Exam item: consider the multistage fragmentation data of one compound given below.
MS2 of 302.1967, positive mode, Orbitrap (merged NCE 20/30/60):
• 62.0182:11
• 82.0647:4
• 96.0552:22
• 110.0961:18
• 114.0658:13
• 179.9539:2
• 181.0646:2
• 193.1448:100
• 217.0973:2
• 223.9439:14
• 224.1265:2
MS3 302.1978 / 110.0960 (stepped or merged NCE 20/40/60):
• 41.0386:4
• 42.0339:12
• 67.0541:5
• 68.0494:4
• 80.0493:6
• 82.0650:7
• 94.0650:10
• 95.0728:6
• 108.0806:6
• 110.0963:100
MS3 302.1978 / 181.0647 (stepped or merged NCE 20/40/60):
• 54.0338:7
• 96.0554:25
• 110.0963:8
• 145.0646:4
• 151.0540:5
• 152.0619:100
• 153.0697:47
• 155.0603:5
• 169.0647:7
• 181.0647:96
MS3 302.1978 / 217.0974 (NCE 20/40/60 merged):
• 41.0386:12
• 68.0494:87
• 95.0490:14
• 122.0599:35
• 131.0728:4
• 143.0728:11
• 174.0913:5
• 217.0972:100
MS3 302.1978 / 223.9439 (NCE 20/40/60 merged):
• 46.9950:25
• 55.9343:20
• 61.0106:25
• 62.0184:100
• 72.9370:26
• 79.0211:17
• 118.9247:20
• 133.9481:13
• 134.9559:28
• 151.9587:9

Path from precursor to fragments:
C16H24N5O+, minus C9H12N4O gives C7H12N+
What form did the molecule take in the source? [M+H]+. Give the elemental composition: C16H23N5O. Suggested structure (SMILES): Cc1cc(OCC2CCN(Cc3ncnn3C)CC2)ccn1.
